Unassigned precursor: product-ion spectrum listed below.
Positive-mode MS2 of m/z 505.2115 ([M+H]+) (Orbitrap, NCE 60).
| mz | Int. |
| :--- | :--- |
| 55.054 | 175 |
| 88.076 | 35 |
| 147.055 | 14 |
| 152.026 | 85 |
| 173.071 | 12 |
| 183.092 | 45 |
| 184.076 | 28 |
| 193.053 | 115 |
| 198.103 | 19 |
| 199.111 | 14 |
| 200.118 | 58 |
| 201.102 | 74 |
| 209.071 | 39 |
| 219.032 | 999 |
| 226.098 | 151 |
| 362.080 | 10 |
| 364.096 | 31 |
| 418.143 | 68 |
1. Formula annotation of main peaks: 418.143 C23H21ClN5O+; 226.098 C13H12N3O+; 219.032 C11H8ClN2O+; 209.071 C13H9N2O+; 200.118 C12H14N3+; 193.053 C10H10ClN2+; 183.092 C12H11N2+; 55.054 C4H7+
2. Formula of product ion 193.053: C10H10ClN2+
3. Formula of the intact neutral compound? C27H29ClN6O2
4. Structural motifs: amide, tertiary amine, aniline nitrogen, nitrile, benzene ring, piperidine, morpholine
5. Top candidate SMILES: Cc1c(C(=O)Nc2ccc(N3CCC(N4CCOCC4)CC3)c(C#N)c2)cnn1-c1ccc(Cl)cc1
